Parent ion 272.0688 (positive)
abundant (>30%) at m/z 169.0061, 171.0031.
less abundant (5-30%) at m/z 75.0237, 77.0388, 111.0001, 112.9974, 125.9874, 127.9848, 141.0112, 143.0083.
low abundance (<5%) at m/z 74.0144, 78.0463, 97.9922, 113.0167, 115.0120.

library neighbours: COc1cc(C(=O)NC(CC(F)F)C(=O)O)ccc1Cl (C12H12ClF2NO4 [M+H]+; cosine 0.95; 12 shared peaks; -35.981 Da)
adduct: [M+H]+
candidate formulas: C12H14ClNO4 (+1.4 ppm), C16H8F3N (+2.4 ppm), C10H13N3O4S (-4.3 ppm), C10H10F5NO2 (-6.1 ppm), C11H9N7S (-9.2 ppm); 30 CHNOPSFCl formulas within 10 ppm
formula: C12H14ClNO4
diagnostic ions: 77.0388 = phenyl
smiles: CCN(CC(=O)O)C(=O)c1ccc(Cl)c(OC)c1
instrument: Bruker timsTOF Pro 2
collision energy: 20/40/60 eV combined
ccs: 159.1
